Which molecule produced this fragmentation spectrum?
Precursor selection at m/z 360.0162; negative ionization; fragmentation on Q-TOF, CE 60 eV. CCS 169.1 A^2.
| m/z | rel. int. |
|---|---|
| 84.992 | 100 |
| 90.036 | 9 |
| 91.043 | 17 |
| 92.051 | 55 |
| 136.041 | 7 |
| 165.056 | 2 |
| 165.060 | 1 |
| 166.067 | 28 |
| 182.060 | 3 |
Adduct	[M-H]-
Formula	C14H10F3NO5S
Rdbe	9
Name	3-[2-(trifluoromethoxy)benzenesulfonamido]benzoic acid
Smiles	O=C(O)c1cccc(NS(=O)(=O)c2ccccc2OC(F)(F)F)c1
